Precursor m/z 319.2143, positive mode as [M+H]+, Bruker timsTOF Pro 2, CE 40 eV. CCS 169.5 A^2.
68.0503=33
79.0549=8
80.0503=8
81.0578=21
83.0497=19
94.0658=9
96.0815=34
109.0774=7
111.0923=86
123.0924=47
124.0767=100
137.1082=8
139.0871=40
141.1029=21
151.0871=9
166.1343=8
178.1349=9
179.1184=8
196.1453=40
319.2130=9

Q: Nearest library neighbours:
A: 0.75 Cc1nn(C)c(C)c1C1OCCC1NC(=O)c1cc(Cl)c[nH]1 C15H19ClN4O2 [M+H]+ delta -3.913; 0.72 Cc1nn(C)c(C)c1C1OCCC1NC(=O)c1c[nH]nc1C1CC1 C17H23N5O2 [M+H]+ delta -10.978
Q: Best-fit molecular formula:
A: C17H26N4O2
Q: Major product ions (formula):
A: 124.0767 C7H10NO+; 123.0924 C7H11N2+; 111.0923 C6H11N2+
Q: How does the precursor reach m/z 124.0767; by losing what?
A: C10H17N3O
Q: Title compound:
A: rac-(2R,3S)-N-[(5-ethyl-3-methyl-1,2-oxazol-4-yl)methyl]-2-(1,3,5-trimethyl-1H-pyrazol-4-yl)oxolan-3-amine
Q: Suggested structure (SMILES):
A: CCc1onc(C)c1CNC1CCOC1c1c(C)nn(C)c1C
